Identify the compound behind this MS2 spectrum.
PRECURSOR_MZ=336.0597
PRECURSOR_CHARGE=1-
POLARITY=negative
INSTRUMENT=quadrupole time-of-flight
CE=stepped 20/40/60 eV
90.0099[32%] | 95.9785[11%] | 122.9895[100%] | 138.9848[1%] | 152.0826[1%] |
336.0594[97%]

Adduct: [M-H]-
Formula: C13H15N5O2S2
Smiles: CCc1nc(S(=O)(=O)Nc2ncc(C#N)s2)cn1CC1CC1
